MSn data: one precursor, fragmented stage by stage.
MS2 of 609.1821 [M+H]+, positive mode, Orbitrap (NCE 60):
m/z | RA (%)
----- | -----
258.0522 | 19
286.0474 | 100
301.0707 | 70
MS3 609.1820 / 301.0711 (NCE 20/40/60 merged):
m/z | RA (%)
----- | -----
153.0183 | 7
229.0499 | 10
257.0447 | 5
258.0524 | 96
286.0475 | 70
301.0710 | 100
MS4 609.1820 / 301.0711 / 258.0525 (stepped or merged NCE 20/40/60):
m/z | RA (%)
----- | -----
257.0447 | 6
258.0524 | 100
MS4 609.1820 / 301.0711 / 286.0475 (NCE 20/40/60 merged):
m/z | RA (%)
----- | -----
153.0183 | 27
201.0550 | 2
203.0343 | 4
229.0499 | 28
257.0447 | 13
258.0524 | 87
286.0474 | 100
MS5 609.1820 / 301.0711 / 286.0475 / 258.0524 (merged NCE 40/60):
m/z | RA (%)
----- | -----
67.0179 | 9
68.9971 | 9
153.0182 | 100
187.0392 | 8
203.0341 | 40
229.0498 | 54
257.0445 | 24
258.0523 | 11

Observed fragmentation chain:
C28H33O15+, minus C12H20O9 gives C16H13O6+, minus C2H3O gives C14H10O5+
C28H33O15+, minus C12H20O9 gives C16H13O6+, minus CH3 gives C15H10O6+, minus CO gives C14H10O5+
1. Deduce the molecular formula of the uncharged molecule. C28H32O15
2. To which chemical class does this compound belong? Flavonoid glycosides
3. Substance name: 7-O-[alpha-L-rhamnosyl-(1->2)-beta-D-glucosyl]chrysoeriol
4. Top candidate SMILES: COc1cc(-c2cc(=O)c3c(O)cc(OC4OC(CO)C(O)C(O)C4OC4OC(C)C(O)C(O)C4O)cc3o2)ccc1O
